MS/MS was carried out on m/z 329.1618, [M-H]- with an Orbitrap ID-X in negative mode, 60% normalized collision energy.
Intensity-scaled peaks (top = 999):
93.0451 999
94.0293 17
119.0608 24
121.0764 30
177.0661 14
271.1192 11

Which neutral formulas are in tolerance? C17H22N4O3 (-0.3 ppm), C13H26F3N2O2P (+2.1 ppm), C11H23N8O2P (+2.8 ppm), C10H19FN10O2 (+4.3 ppm); 21 CHNOPSFCl formulas within 5 ppm
Proposed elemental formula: C17H22N4O3
Which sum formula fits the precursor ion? C17H21N4O3-
Which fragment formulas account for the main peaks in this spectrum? 93.0451 C5H5N2-
Tentative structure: COCCOc1cc(CNC(=O)C2CCc3nc[nH]c3C2)ccn1
